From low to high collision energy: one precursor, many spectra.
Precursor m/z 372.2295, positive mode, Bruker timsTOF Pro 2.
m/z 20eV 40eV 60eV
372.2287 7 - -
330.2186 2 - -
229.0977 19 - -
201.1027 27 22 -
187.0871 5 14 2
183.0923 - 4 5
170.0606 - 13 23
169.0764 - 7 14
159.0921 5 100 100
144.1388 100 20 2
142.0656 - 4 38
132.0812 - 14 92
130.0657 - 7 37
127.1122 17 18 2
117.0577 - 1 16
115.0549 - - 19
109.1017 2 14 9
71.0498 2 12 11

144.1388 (C8H18NO+) rules the low-energy spectrum, and 159.0921 (C10H11N2+) rules the high-energy one.
Adduct	[M+H]+
Fragments	229.0977 C13H13N2O2+, 201.1027 C12H13N2O+, 187.0871 C11H11N2O+, 170.0606 C11H8NO+, 169.0764 C11H9N2+, 159.0921 C10H11N2+, 144.1388 C8H18NO+, 142.0656 C10H8N+
Formula	C21H29N3O3
Smiles	CC(=O)NC(Cc1c[nH]c2ccccc12)C(=O)NC(C)CCC1CCCO1
